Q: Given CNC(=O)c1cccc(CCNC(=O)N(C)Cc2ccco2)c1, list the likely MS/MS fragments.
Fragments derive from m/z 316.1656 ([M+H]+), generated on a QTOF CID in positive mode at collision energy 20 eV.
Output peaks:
81.034 100
112.076 24
177.103 3
179.118 3
191.119 3
205.098 25
228.102 3
259.144 9
285.124 10
298.156 4
316.165 4
CCS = 167.9
